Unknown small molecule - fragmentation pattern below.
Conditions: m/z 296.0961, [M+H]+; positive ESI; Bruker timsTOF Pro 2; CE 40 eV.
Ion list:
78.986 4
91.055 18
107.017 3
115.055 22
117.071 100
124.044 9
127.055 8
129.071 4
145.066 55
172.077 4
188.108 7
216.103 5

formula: C14H17NO4S
rdbe: 7
smiles: CS(=O)(=O)CCN1C(=O)CC(Cc2ccccc2)C1=O
name: 3-benzyl-1-(2-methanesulfonylethyl)pyrrolidine-2,5-dione
